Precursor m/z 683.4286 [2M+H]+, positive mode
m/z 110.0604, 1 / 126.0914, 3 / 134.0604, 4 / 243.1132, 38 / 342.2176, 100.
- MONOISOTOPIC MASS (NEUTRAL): 341.2103
- Which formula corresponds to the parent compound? C20H27N3O2
- Give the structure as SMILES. Cc1cc(C(=O)N2CCCCC2C)ccc1NCc1c(C)noc1C
- Instrument: Bruker timsTOF Pro 2
- Which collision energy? stepped 20/40/60 eV
- Collision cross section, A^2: 261.6
